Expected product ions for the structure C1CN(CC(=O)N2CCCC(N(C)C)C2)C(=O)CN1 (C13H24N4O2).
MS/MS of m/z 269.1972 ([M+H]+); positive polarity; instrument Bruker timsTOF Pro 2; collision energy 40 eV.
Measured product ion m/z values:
strong (>30%): 85.077
medium (5-30%): 84.081 113.071 141.066 224.140
weak (<5%): 129.138
